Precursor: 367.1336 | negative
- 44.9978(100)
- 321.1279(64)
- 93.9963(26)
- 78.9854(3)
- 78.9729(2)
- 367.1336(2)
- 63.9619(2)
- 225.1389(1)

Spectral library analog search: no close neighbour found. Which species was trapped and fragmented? [M+HCOO]-. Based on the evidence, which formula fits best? C16H22N2O3S. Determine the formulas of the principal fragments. 321.1279 C16H21N2O3S-, 93.9963 CH4NO2S-, 78.9854 CH3O2S-. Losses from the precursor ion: CH2O2 (formic acid from the adduct) to 321.1279. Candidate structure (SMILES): CS(=O)(=O)N1CCC(C(=O)NC2(c3ccccc3)CC2)CC1. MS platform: Orbitrap ID-X. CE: merged NCE 15/20/60.
